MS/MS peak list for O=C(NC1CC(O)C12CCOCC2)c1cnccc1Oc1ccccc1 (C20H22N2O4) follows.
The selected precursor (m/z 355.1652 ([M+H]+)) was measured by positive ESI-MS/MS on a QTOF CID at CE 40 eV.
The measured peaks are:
mz,intensity,formula
355.1657,2,C20H23N2O4+
241.0975,13,C14H13N2O2+
215.0821,6,C12H11N2O2+
198.0553,100,C12H8NO2+
172.0757,2,C11H10NO+
147.0556,15,C8H7N2O+
121.0404,3,C6H5N2O+
120.0448,3,C7H6NO+
